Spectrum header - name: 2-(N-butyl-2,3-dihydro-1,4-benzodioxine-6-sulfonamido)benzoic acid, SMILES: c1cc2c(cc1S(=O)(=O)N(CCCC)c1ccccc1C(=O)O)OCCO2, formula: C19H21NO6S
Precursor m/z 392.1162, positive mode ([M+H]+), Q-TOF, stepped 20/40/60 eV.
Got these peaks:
77.039	3	C6H5+
107.013	7	C6H3O2+
118.065	6	C8H8N+
132.045	100	C8H6NO+
134.059	4	C8H8NO+
135.044	10	C8H7O2+
143.073	5	C10H9N+
150.055	44	C8H8NO2+
158.097	25	C11H12N+
174.092	4	C11H12NO+
175.099	4	C11H13NO+
176.107	50	C11H14NO+
192.102	3	C11H14NO2+
193.110	49	C11H15NO2+
199.006	5	C8H7O4S+
374.106	5	C19H20NO5S+
